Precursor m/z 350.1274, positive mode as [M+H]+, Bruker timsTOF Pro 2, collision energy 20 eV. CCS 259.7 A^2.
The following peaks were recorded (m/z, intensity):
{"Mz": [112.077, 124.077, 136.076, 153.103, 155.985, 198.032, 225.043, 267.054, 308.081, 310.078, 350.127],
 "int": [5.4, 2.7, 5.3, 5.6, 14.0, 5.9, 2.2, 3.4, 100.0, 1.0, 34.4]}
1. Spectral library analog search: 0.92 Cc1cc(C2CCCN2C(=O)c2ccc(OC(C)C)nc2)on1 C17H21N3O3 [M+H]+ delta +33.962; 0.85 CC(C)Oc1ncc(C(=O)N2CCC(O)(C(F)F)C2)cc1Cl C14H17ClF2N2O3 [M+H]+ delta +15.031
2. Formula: C17H20ClN3O3
3. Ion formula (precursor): C17H21ClN3O3+
4. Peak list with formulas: 308.081 C14H15ClN3O3+; 198.032 C9H9ClNO2+; 155.985 C6H3ClNO2+
5. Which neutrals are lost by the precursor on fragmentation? C3H6 (propene) to 308.081
6. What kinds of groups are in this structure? amide, pyridine, pyrrolidine, aryl chloride
7. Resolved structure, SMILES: Cc1cc(C2CCCN2C(=O)c2cnc(OC(C)C)c(Cl)c2)on1
8. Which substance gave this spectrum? 3-chloro-5-[2-(3-methyl-1,2-oxazol-5-yl)pyrrolidine-1-carbonyl]-2-(propan-2-yloxy)pyridine
